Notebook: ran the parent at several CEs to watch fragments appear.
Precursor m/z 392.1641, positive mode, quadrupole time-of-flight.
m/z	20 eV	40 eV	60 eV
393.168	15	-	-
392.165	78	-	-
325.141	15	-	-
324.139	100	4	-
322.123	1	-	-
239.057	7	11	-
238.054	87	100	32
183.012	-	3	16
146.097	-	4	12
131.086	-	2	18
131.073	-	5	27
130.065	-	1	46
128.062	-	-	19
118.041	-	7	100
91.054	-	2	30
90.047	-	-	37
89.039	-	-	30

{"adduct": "[M+H]+", "fragments": "324.139 C15H22N3O3S+; 238.054 C11H12NO3S+; 183.012 C8H7O3S+; 146.097 C10H12N+; 131.073 C9H9N+; 130.065 C9H8N+; 91.054 C7H7+; 90.047 C7H6+", "formula": "C19H25N3O4S", "smiles": "Cc1ccc(S(=O)(=O)NC2CC2)cc1C(=O)N1CCN(C(=O)C2CC2)CC1"}
